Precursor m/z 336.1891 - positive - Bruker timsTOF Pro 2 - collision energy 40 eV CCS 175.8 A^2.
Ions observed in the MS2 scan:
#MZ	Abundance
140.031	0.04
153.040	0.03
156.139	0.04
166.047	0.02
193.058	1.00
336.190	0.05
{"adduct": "[M+H]+", "formula": "C18H23F2N3O", "smiles": "CCC1(CO)CCN(Cc2ccn(-c3c(F)cccc3F)n2)CC1"}
